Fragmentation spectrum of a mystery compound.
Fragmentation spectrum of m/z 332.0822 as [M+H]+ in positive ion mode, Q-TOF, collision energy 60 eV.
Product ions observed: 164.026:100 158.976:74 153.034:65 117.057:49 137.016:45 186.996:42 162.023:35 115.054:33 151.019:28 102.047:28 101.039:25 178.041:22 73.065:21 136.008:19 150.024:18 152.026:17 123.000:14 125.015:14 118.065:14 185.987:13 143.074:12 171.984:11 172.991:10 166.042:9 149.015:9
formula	C15H19Cl2NO3
groups	amide, alcohol, benzene ring, morpholine, aryl chloride
smiles	C1(c2ccc(Cl)c(Cl)c2)CN(C(=O)C(C)(C)CO)CCO1
